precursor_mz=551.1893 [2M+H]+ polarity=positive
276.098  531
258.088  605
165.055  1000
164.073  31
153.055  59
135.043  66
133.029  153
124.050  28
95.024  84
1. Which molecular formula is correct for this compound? C13H13N3O4
2. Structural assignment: COc1ccc(CNC(=O)c2cn[nH]c2)cc1C(=O)O
3. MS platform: Bruker timsTOF Pro 2
4. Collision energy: 20/40/60 eV combined
5. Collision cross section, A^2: 231.6
